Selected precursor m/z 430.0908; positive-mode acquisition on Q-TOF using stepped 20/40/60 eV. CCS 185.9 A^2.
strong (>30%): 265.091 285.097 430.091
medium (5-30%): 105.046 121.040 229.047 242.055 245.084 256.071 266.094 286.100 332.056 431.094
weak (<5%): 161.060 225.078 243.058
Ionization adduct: [M+H]+. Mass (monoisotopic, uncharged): 429.0831. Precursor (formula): C15H15F3N7O3S+. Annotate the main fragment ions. 332.056 C12H10N7O3S+; 285.097 C12H12F3N4O+; 242.055 C10H7F3N3O+. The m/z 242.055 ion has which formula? C10H7F3N3O+. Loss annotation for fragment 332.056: C3H5F3. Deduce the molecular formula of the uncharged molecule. C15H14F3N7O3S. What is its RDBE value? 11. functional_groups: sulfonamide; pyridine; pyrrolidine; trifluoromethyl. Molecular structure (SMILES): Cn1nncc1S(=O)(=O)N1CCC(c2nc(-c3ccncc3)no2)(C(F)(F)F)C1.
